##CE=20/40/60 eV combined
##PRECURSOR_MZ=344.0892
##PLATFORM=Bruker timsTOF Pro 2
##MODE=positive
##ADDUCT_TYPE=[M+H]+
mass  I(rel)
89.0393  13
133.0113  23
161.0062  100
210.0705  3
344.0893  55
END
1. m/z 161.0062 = C9H5OS+
2. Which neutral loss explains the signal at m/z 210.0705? C8H6S
3. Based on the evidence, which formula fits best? C17H17N3OS2
4. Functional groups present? amide, aniline nitrogen, benzene ring, thiophene, thiazole
5. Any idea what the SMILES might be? O=C(c1cc2ccccc2s1)N1CCCN(c2nccs2)CC1
